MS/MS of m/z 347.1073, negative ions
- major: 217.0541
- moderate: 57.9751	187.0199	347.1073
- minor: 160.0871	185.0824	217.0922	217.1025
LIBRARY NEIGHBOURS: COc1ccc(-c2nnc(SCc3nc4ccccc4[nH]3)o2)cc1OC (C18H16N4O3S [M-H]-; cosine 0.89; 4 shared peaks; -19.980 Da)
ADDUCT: [M-H]-
CANDIDATE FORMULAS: C10H26ClN4O3PS (-1.7 ppm), C14H24ClF3O2S (+2.3 ppm), C18H16N6S (-3.3 ppm), C13H19F2N4O3P (-4.9 ppm); 50 CHNOPSFCl formulas within 5 ppm
FORMULA: C18H16N6S
SMILES: CCn1c2ccccc2n2c(SCc3nc4ccccc4[nH]3)nnc12
INSTRUMENT: Orbitrap ID-X
COLLISION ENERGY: NCE 15%
